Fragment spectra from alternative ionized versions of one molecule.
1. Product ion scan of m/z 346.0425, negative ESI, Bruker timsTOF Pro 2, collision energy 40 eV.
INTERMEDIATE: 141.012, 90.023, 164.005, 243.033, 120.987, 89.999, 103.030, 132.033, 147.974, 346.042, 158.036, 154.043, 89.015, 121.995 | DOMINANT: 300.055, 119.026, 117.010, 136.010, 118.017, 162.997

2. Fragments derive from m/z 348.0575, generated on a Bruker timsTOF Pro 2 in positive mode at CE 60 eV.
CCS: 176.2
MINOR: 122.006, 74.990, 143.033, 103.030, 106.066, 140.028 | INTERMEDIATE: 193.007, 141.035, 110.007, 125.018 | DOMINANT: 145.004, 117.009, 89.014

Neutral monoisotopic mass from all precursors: 347.0498 from 346.0425 as [M-H]-; 347.0502 from 348.0575 as [M+H]+.
- Formula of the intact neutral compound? C16H14ClN3O2S
- Formula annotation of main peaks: from the [M-H]- precursor, 300.055 C15H11ClN3O2-, 162.997 C7H3N2OS-, 136.010 C6H4N2S-, 119.026 C6H3N2O-, 117.010 C6HN2O-
- Name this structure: N-(3-chloro-4-methylphenyl)-5-cyano-N-methyl-6-(methylsulfanyl)-2-oxo-1,2-dihydropyridine-3-carboxamide
- Report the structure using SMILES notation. CSc1[nH]c(=O)c(C(=O)N(C)c2ccc(C)c(Cl)c2)cc1C#N
